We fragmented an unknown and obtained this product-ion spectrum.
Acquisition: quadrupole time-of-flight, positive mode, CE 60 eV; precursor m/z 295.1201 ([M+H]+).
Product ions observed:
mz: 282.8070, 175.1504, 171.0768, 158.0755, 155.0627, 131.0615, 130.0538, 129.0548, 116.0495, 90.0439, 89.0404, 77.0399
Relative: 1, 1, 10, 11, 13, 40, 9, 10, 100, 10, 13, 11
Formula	C16H14N4O2
Name	5-{5-[(3,5-dimethyl-1,2-oxazol-4-yl)methyl]-1,2,4-oxadiazol-3-yl}-1H-indole
Smiles	Cc1noc(C)c1Cc1nc(-c2ccc3[nH]ccc3c2)no1
